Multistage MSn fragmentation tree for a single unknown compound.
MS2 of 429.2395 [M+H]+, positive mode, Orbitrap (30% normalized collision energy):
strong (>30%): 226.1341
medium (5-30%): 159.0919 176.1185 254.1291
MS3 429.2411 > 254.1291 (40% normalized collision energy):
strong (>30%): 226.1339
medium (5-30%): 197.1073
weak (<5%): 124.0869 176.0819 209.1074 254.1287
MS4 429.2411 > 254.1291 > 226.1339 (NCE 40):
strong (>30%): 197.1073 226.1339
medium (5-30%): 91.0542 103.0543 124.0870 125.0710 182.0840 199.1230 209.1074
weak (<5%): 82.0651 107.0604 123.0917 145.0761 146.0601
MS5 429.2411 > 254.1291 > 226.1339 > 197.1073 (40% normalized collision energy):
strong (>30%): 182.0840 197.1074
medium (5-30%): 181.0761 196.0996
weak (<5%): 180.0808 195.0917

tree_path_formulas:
C25H29N6O+ -(C10H13N3)-> C15H16N3O+ -(CO)-> C14H16N3+ -(CH3N)-> C13H13N2+
Q: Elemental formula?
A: C25H28N6O
Q: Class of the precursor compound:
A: Organic acids and derivatives > Carboxylic acids and derivatives > Amino acids, peptides, and analogues
Q: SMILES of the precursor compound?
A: Cc1cc(C)nc(NC(Cc2ccccc2)C(=O)NCCc2nc3ccccc3n2C)n1
